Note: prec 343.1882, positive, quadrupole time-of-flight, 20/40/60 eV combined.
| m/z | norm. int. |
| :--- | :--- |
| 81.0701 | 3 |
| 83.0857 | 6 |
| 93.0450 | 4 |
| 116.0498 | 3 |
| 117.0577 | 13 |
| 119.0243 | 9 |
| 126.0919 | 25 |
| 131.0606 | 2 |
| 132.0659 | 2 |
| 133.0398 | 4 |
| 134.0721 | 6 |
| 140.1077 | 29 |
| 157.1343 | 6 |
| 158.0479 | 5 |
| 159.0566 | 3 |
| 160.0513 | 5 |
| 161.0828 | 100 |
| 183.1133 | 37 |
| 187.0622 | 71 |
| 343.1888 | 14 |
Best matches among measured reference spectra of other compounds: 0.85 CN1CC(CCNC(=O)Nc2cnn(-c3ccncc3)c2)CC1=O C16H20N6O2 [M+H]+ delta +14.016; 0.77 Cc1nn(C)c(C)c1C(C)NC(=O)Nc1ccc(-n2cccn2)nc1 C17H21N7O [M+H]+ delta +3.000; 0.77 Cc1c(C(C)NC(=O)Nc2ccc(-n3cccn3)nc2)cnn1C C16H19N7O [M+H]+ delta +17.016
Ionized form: [M+H]+
Q: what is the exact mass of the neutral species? 342.1804
Proposed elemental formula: C17H22N6O2
MS2 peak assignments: 187.0622 C9H7N4O+, 183.1133 C9H15N2O2+, 161.0828 C8H9N4+, 140.1077 C8H14NO+, 126.0919 C7H12NO+
Functional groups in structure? amide, urea, pyridine, pyrazole
Best-matching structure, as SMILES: CNC(=O)C1CCC(NC(=O)Nc2ccc(-n3cccn3)nc2)CC1
